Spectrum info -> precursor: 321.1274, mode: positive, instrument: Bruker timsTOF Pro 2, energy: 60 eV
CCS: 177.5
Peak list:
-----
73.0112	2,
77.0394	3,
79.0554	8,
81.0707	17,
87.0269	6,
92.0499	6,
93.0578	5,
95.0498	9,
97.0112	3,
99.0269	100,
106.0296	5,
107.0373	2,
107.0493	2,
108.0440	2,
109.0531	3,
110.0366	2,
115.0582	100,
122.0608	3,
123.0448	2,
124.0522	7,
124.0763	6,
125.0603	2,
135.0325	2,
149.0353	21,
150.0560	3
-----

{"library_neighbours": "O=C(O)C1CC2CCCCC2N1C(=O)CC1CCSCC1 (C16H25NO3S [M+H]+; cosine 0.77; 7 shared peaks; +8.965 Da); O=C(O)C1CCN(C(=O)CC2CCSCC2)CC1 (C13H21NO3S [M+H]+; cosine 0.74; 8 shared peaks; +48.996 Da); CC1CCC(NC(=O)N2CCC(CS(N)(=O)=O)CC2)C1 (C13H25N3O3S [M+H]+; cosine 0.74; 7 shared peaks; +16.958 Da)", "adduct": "[M+H]+", "neutral_mass": "320.1195", "formula": "C16H20N2O3S", "precursor_ion": "C16H21N2O3S+", "fragments": "115.0582 C6H11S+; 99.0269 C5H7S+; 95.0498 C6H7O+; 81.0707 C6H9+; 79.0554 C6H7+", "smiles": "c1(OC)cc(OC)ccc1-c1noc(CC2CCSCC2)n1", "name": "3-(2,4-dimethoxyphenyl)-5-[(thian-4-yl)methyl]-1,2,4-oxadiazole"}
